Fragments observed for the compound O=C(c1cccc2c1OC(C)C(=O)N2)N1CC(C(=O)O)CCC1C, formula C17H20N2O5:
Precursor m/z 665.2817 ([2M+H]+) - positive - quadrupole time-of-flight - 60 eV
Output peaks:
strong (>30%): 190.0489 [C10H8NO3+]
medium (5-30%): 97.0670 265.1051 190.0657
weak (<5%): 87.0083
CCS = 244.5
